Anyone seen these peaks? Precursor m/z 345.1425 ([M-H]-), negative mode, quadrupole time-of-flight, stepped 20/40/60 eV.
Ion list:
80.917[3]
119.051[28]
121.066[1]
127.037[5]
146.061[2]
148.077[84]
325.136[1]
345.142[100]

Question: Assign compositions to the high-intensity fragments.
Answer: 148.077 C9H10NO-, 127.037 C7H5F2-, 119.051 C8H7O-
Question: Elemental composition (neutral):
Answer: C19H20F2N2O2
Question: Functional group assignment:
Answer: phenol; urea; benzene ring; aryl fluoride
Question: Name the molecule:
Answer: N-[1-(2,6-difluorophenyl)propan-2-yl]-7-hydroxy-1,2,3,4-tetrahydroisoquinoline-2-carboxamide
Question: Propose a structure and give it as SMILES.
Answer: CC(Cc1c(F)cccc1F)NC(=O)N1CCc2ccc(O)cc2C1
